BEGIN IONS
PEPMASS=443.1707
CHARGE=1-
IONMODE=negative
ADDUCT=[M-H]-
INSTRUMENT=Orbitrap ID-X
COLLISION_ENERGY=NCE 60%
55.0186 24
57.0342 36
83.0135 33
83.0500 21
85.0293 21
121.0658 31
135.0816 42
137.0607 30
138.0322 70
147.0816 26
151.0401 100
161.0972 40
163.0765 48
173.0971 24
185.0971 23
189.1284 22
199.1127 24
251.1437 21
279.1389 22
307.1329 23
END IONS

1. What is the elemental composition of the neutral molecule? C24H28O8
2. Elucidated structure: C12(C)C(=O)CC3=C(CC(=O)OC3(C)C)C(CO)=C1CC1(C)C(=O)OC3OC(C)C(=O)C2C31
3. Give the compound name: Purpurogenolide E
